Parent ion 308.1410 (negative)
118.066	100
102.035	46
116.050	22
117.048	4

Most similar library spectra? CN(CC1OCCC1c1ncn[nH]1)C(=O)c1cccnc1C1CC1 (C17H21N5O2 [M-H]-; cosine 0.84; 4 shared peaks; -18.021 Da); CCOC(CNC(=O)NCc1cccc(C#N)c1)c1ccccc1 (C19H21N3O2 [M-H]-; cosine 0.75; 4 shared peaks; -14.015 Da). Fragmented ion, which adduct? [M-H]-. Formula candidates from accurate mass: C18H19N3O2 (+1.8 ppm), C15H20FN3O3 (-1.9 ppm), C14H25ClFNO3 (-7.8 ppm), C11H24FN5S2 (+8.3 ppm), C16H18F3N3 (+9.7 ppm); 27 CHNOPSFCl formulas within 10 ppm. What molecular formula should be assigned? C18H19N3O2. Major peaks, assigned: 118.066 C8H8N-, 116.050 C8H6N-, 102.035 C7H4N-. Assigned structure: COC(CNC(=O)NCc1ccc(C#N)cc1)c1ccccc1. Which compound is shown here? 3-[(4-cyanophenyl)methyl]-1-(2-methoxy-2-phenylethyl)urea. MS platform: Bruker timsTOF Pro 2. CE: 40 eV. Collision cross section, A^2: 179.7.
